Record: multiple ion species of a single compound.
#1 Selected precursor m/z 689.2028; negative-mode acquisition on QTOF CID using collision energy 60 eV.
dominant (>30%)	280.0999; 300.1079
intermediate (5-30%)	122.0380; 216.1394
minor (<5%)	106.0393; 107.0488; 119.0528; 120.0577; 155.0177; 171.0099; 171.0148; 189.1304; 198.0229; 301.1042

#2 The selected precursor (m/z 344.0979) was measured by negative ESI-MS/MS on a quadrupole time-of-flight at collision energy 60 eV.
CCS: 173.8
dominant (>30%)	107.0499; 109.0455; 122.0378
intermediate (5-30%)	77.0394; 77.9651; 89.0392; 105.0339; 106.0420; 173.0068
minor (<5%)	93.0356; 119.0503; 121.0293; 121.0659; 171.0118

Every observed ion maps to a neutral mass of 345.1050 from 689.2028 as [2M-H]-, 345.1052 from 344.0979 as [M-H]-.
1. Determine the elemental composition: C15H20FNO5S
2. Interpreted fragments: from the [2M-H]- precursor, 300.1079 C14H19FNO3S-
3. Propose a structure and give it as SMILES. Cc1cc(C(=O)O)c(F)c(S(=O)(=O)N2CC(C)C(C)(CO)C2)c1
